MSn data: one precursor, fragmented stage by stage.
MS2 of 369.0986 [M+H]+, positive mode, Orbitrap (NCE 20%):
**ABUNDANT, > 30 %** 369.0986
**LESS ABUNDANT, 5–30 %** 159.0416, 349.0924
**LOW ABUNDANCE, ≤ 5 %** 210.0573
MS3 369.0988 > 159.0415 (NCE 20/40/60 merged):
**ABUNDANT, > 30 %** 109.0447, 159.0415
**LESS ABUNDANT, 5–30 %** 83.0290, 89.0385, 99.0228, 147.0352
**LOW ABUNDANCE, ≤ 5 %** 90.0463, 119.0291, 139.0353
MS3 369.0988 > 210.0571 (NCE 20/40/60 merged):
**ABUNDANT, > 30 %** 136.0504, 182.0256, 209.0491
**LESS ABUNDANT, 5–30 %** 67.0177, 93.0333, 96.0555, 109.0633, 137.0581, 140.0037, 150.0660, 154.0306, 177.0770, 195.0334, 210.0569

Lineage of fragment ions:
C16H16F3N4OS+ -(C8H10N4OS)-> C8H6F3+
C16H16F3N4OS+ -(C8H6F3)-> C8H10N4OS+
Q: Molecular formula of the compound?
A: C16H15F3N4OS
Q: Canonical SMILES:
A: CCCc1cc(=O)nc2[nH]nc(SCc3cccc(C(F)(F)F)c3)n12
